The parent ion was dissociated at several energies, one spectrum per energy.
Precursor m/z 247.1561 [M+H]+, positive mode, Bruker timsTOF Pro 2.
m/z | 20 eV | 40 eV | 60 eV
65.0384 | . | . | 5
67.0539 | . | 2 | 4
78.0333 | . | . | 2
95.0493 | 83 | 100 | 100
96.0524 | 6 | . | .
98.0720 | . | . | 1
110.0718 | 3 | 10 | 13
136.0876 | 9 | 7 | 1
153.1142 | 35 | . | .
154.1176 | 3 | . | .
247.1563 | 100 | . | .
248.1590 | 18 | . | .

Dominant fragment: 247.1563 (C13H19N4O+) at low energy, 95.0493 (C6H7O+) at high energy.
FRAGMENTS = 153.1142 C7H13N4+; 110.0718 C5H8N3+; 95.0493 C6H7O+
FORMULA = C13H18N4O
SMILES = Cc1nc2n(n1)CC(NCc1ccc(C)o1)CC2
